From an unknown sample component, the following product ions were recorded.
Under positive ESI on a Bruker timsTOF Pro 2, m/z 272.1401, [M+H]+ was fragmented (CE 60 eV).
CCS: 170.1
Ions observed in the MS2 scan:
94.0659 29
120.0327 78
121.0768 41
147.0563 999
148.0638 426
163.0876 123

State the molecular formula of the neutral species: C15H17N3O2. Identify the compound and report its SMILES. CC(C)c1ccc(NC(=O)c2cc(C3CC3)on2)cn1.
